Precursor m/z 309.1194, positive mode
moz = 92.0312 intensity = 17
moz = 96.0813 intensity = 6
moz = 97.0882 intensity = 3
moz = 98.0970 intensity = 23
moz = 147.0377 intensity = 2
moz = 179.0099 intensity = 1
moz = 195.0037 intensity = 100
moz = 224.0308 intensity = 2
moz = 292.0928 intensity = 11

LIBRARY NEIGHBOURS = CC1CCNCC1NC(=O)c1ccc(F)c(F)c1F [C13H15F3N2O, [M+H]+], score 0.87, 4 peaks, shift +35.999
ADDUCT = [M+H]+
NEUTRAL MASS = 308.1119
FORMULA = C11H18F2N4O2S
FRAGMENTS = 292.0928 C11H16F2N3O2S+; 195.0037 C5H5F2N2O2S+; 98.0970 C6H12N+
SMILES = O=S(=O)(NCCC1CCNC1)c1cnn(CC(F)F)c1
NAME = 1-(2,2-difluoroethyl)-N-[2-(pyrrolidin-3-yl)ethyl]-1H-pyrazole-4-sulfonamide
INSTRUMENT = Bruker timsTOF Pro 2
COLLISION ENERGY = 40 eV
CCS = 170.2
